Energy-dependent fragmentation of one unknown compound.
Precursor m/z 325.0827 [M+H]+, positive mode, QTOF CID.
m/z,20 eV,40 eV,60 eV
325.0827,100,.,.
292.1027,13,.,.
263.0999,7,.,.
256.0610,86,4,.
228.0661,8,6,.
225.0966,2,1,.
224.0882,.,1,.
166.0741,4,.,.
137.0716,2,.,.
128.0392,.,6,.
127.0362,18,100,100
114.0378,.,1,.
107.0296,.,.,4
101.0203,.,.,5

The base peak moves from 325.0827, C15H15F2N2O2S+, at the lowest energy to 127.0362, C7H5F2+, at the highest.
Fragments: 256.0610 C12H12F2NOS+, 127.0362 C7H5F2+
Formula: C15H14F2N2O2S
Smiles: C1CC(Sc2ncco2)C(=O)N(Cc2ccc(F)cc2F)C1
